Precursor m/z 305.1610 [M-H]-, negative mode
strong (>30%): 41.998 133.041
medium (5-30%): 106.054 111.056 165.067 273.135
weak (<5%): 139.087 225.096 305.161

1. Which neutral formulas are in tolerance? C10H22F4N4O2 (+1.3 ppm), C14H26O7 (+1.4 ppm), C15H22N4O3 (-3.0 ppm), C13H21F3N4O (+5.0 ppm); 9 CHNOPSFCl formulas within 5 ppm
2. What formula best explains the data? C15H22N4O3
3. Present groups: methoxy, secondary amine, urea, carbamate, benzene ring
4. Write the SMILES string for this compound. CNC1(CNC(=O)Nc2cccc(NC(=O)OC)c2)CCC1
5. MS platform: Orbitrap ID-X, MSn scans merged into one pseudo-MS2
6. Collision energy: NCE 15/20/40/60 merged
